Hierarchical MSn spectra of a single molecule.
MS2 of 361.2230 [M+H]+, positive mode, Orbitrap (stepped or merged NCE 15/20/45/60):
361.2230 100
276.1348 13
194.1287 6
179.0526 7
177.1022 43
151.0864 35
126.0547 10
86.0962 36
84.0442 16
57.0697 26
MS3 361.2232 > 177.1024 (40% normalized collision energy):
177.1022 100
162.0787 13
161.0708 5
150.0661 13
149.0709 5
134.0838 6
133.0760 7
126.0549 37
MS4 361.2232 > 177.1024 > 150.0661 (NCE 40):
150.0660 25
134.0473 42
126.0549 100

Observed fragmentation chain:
C19H29N4O3+ -(C9H16N2O2)-> C10H13N2O+
Neutral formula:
C19H28N4O3
Can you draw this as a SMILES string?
COc1ccnc(N2CCN(C(=O)C3CC(=O)N(CC(C)C)C3)CC2)c1
